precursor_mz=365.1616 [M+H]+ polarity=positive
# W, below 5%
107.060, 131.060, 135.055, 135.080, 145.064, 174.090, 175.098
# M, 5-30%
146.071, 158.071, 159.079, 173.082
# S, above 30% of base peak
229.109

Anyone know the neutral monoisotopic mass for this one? 364.1535. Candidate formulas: C19H28Cl2F2 (+2.0 ppm), C20H20N4O3 (+2.2 ppm), C17H24ClF3N2O (+3.8 ppm), C11H25N8O2PS (-4.3 ppm), C14H21N8O2P (+5.0 ppm); 43 CHNOPSFCl formulas within 5 ppm. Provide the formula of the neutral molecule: C20H20N4O3. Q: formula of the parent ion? C20H21N4O3+. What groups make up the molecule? amide, methoxy, benzene ring, pyridine, imidazole. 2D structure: C(NC(=O)C1COc2ccc(OC)cc2C1)c1ccnc(-n2ccnc2)c1. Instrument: Orbitrap ID-X. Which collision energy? NCE 60%.
